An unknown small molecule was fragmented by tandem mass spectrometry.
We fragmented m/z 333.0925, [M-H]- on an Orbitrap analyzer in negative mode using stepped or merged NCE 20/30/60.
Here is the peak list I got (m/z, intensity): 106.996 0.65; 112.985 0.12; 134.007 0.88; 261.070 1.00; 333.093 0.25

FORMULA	C16H18N2O4S
SMILES	n1csc2cccc(C(=O)N(CCC(=O)O)C3CCOCC3)c12
